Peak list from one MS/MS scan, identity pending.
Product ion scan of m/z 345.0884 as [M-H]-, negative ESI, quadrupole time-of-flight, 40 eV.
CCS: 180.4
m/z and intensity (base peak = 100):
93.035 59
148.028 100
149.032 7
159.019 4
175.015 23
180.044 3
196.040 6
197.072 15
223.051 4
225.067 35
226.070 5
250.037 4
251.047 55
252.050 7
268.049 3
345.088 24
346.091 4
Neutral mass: 346.0954
Calculated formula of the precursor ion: C20H13N2O4-
What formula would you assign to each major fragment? 251.047 C14H7N2O3-; 148.028 C7H4N2O2-; 93.035 C6H5O-
Looking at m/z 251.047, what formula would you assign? C14H7N2O3-
Loss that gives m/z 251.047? C6H6O
Molecular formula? C20H14N2O4
Total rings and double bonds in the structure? 15
Detected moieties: amide; benzene ring
Connectivity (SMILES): O=C(Nc1ccc2oc(=O)[nH]c2c1)c1ccccc1Oc1ccccc1
